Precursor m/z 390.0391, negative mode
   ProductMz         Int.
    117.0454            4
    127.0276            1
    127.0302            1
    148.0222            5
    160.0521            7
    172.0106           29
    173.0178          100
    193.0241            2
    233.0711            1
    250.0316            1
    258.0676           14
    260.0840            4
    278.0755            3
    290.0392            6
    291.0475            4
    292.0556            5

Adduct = [M-H]-
Formula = C17H14FN3O3S2
Rdbe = 12
Smiles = CS(=O)(=O)Nc1ccccc1C(=O)Nc1nc(-c2ccccc2F)cs1
Instrument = Bruker timsTOF Pro 2
Collision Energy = 60 eV
Ccs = 187.4
